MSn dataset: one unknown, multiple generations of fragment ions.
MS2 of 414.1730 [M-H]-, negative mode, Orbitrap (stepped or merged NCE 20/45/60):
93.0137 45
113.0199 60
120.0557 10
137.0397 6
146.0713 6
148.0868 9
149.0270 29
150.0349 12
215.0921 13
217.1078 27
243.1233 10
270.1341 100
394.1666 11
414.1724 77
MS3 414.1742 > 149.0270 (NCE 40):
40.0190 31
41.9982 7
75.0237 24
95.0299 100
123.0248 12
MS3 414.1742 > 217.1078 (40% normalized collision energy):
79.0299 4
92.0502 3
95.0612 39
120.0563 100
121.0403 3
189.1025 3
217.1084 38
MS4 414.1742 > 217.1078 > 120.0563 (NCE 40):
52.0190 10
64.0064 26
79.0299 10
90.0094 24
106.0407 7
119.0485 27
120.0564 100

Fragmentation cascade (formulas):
C21H22F2N5O2- -(C10H9F2NO)-> C11H13N4O-
{"formula": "C21H23F2N5O2", "smiles": "Cc1nn(-c2nc(=O)c(C)c(C)[nH]2)c(C)c1CCC(=O)NCc1c(F)cccc1F"}
